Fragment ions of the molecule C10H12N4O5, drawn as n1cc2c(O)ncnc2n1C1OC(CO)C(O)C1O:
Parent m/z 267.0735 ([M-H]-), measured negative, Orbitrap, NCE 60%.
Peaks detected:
79.0300 30
92.0254 223
107.0251 38
120.0205 37 C5H2N3O-
123.0201 39
135.0313 999 C5H3N4O-
147.0314 78 C6H3N4O-
149.0470 53 C6H5N4O-
